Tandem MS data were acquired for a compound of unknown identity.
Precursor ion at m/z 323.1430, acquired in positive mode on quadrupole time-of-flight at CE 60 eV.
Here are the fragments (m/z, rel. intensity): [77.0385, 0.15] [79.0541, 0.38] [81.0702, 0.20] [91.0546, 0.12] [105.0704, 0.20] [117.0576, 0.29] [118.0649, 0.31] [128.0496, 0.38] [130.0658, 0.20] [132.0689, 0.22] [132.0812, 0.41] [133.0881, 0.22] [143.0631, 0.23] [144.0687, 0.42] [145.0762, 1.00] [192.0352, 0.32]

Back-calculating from [M+H]+, 323.1430 - 1.0073 yields a neutral mass of 322.1357 Da.
Even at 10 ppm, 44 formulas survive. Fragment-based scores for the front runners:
C16H20ClFN4 -1.0 ppm, 89%
C14H16F2N6O +1.1 ppm, 85%
C16H22N2O3S +1.9 ppm, 91%
C17H15FN6 +4.7 ppm, 85%
C14H19FN6S -5.8 ppm, 91%
While C16H22N2O3S and C14H19FN6S explain an equal share of the peaks, the assignment goes to C16H22N2O3S (+1.9 ppm, RDBE 7).
Reading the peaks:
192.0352 C9H8N2OS+, loss of C7H15O2
145.0762 C9H9N2+, loss of C7H14O3S
144.0687 C9H8N2+, loss of C7H15O3S
132.0812 C9H10N+, loss of C7H13NO3S
128.0496 C9H6N+, loss of C7H17NO3S
81.0702 C6H9+, loss of C10H14N2O3S
79.0541 C6H7+, loss of C10H16N2O3S
Give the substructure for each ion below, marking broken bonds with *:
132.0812 *Nc1ccc(C(*)(C)C)cc1
79.0541 *c1ccc(*)cc1
Hence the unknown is CC(C)(C#N)c1ccc(NS(=O)(=O)CC2CCCCO2)cc1, corresponding to C16H22N2O3S.
